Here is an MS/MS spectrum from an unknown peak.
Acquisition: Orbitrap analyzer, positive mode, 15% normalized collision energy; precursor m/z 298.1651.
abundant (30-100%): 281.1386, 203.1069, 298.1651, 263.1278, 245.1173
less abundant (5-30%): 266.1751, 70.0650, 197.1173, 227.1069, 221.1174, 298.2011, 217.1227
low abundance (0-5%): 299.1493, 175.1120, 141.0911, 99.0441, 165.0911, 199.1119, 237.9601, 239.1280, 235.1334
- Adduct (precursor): [M+NH4]+
- Determine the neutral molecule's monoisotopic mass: 280.1311
- Any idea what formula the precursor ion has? C15H24NO5+
- Peak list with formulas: 281.1386 C15H21O5+, 263.1278 C15H19O4+, 245.1173 C15H17O3+, 203.1069 C13H15O2+, 197.1173 C11H17O3+
- Peak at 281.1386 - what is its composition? C15H21O5+
- Characteristic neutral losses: H3N (ammonia from the adduct) to 281.1386
- Anyone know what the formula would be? C15H20O5
- Total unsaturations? 6
- What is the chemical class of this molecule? Prenol lipids / Terpene lactones
- Biosynthetic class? Terpenoids > Sesquiterpenoids > Guaiane sesquiterpenoids
- Identify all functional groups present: lactone; alcohol
- Can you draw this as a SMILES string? C=C1C(=O)OC2C1CCC(C)C1(CCC(=O)O1)C2(C)O
